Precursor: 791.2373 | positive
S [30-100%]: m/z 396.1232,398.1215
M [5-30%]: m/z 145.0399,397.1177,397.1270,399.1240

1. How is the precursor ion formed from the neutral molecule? [2M+H]+
2. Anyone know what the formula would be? C20H18ClN5O2
3. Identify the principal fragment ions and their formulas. 145.0399 C8H5N2O+
4. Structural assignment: c12cc(C(=O)N(CCC)Cc3nc4cc(Cl)ccc4c(=O)[nH]3)ccn1ccn2
5. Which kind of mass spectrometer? Bruker timsTOF Pro 2
6. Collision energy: 40 eV
7. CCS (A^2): 265.9
